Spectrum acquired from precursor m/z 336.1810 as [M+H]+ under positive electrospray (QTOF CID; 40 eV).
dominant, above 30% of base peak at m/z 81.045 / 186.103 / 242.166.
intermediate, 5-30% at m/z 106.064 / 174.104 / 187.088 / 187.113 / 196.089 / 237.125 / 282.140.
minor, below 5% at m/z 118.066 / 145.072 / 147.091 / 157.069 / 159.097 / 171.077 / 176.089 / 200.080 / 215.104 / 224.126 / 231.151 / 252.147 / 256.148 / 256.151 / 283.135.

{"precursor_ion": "C19H22N5O+", "formula": "C19H21N5O", "rdbe": "12", "smiles": "Cc1cc(CN2CCN(c3ccnc(-c4ccccc4)n3)CC2)no1", "name": "4-{4-[(5-methyl-1,2-oxazol-3-yl)methyl]piperazin-1-yl}-2-phenylpyrimidine"}
